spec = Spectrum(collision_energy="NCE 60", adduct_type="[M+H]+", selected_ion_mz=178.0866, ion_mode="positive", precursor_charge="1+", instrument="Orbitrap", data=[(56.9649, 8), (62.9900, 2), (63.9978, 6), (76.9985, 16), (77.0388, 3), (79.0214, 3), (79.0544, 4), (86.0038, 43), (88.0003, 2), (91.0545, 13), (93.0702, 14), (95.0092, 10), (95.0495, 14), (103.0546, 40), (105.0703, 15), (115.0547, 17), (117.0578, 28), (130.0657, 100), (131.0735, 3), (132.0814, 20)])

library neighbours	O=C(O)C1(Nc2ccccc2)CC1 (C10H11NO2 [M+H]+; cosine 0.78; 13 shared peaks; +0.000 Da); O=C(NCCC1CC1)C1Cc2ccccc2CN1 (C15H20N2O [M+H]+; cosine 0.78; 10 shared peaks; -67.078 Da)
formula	C10H11NO2
smiles	c1ccc2c(c1)CNCC2C(=O)O
